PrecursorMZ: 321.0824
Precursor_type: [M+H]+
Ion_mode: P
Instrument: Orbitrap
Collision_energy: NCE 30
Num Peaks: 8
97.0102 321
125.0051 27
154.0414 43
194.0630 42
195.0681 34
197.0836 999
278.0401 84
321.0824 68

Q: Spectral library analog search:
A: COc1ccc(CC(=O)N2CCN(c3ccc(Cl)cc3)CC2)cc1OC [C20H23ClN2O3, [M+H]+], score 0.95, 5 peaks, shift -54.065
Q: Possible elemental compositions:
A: C16H17ClN2OS (+0.3 ppm), C9H16F3N2O5P (+0.7 ppm), C12H16O10 (+2.4 ppm); 36 CHNOPSFCl formulas within 5 ppm
Q: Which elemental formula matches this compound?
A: C16H17ClN2OS
Q: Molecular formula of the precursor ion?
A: C16H18ClN2OS+
Q: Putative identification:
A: 1-(3-chlorophenyl)-4-(2-thienylacetyl)piperazine
Q: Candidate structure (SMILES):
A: O=C(Cc1cccs1)N1CCN(c2cccc(Cl)c2)CC1
